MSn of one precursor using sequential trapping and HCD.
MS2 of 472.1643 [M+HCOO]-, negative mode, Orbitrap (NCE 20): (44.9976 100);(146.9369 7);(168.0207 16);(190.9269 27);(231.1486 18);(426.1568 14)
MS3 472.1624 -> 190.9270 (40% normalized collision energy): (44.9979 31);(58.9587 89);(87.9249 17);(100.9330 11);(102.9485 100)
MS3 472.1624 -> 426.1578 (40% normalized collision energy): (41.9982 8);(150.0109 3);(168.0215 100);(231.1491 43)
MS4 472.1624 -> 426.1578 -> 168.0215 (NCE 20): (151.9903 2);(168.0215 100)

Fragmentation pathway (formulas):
C24H27ClN3O5- -(CH2O2)-> C23H25ClN3O3- -(C15H18N2O2)-> C8H7ClNO-
Q: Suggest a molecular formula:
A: C23H26ClN3O3
Q: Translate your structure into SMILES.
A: O=C(NC(C)c1ccccc1)C1CCN(C(=O)N2CCOc3ccc(Cl)cc32)CC1
Q: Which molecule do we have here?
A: 1-(6-CHLORO-3,4-DIHYDRO-2H-1,4-BENZOXAZINE-4-CARBONYL)-N-(1-PHENYLETHYL)PIPERIDINE-4-CARBOXAMIDE
